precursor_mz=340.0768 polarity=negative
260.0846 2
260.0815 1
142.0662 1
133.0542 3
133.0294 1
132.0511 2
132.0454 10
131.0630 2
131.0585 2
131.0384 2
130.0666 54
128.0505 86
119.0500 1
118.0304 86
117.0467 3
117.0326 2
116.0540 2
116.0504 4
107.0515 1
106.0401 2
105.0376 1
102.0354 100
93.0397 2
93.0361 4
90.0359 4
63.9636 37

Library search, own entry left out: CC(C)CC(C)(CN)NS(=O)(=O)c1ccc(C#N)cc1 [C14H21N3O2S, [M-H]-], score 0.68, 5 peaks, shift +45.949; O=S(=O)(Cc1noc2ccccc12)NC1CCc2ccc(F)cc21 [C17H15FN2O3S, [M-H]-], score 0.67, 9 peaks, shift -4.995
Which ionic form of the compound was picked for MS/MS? [M-H]-
How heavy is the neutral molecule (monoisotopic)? 341.0834
Formula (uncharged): C17H15N3O3S
Which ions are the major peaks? 130.0666 C9H8N-, 128.0505 C9H6N-, 118.0304 C7H4NO-, 102.0354 C7H4N-, 63.9636 O2S-
Any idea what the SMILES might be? CC(NS(=O)(=O)Cc1noc2ccccc12)c1ccc(C#N)cc1
MS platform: Bruker timsTOF Pro 2
CE: 60 eV
CCS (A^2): 175.3
